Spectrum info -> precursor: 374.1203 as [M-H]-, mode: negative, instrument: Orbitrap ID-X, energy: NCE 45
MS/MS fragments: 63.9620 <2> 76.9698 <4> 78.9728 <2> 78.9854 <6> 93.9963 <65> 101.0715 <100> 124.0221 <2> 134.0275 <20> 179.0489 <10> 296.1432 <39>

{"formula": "C15H25N3O4S2", "precursor_ion": "C15H24N3O4S2-", "fragments": "296.1432 C14H22N3O2S-, 101.0715 C4H9N2O-, 93.9963 CH4NO2S-", "smiles": "CC(C)(NS(C)(=O)=O)C(=O)NCC(c1cccs1)N1CCOCC1"}
